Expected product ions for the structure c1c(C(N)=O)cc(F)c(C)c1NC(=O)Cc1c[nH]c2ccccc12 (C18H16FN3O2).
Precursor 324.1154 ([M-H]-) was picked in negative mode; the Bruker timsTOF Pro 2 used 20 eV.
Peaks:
128.050	197	C9H6N-
149.052	187	C8H6FN2-
156.045	999	C10H6NO-
167.062	794	C8H8FN2O-
193.043	23	C9H6FN2O2-
281.111	35	C17H14FN2O-
306.105	268	C18H13FN3O-
324.116	582	C18H15FN3O2-
